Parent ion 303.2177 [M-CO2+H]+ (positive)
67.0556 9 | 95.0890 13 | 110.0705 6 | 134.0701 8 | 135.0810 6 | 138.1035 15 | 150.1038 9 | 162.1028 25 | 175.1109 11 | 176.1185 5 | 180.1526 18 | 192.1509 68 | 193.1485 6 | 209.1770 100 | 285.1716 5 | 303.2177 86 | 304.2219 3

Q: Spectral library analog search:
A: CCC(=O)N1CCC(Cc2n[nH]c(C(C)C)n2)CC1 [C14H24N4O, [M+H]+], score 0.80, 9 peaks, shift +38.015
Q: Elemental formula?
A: C18H26N4O3
Q: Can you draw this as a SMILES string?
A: C1C=CCC1(C(=O)O)C(=O)N1CCC(Cc2n[nH]c(C(C)C)n2)CC1
Q: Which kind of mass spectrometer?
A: Bruker timsTOF Pro 2
Q: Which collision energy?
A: 20/40/60 eV combined
Q: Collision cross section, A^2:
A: 174.2
